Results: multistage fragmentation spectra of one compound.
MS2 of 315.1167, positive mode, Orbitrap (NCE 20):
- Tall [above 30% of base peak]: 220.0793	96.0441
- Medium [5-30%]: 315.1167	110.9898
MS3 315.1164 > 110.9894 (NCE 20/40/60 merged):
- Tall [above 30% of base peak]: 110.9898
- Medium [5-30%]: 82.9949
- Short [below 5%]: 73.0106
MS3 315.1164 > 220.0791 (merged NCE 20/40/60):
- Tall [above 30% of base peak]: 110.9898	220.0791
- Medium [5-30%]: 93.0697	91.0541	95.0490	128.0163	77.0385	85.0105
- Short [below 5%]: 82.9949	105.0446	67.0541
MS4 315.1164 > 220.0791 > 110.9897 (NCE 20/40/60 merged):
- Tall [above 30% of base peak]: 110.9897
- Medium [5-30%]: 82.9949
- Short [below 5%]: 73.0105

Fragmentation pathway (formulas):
C17H19N2O2S+ -(C12H16N2O)-> C5H3OS+
C17H19N2O2S+ -(C5H5NO)-> C12H14NOS+ -(C7H11N)-> C5H3OS+
Adduct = [M+H]+
Formula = C17H18N2O2S
Smiles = O=C(c1ccsc1)N1C2CCC1CC(Oc1cccnc1)C2
